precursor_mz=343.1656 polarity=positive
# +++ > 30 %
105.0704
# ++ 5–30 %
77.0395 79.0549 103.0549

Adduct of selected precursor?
[M+H]+
Candidate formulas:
C19H22N2O4 (+1.1 ppm), C16H26ClF3O2 (+2.9 ppm), C16H26N2O4S (-8.8 ppm), C7H19F5N8O2 (+9.4 ppm); 57 CHNOPSFCl formulas within 10 ppm
Predicted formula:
C19H22N2O4
Diagnostic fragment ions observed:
77.0395 = phenyl
Propose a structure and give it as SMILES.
Cc1ccccc1CN(C)C(=O)NCCOc1ccc2c(c1)OCO2
Which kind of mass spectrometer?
Bruker timsTOF Pro 2
Energy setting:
60 eV
Collision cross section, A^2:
183.5
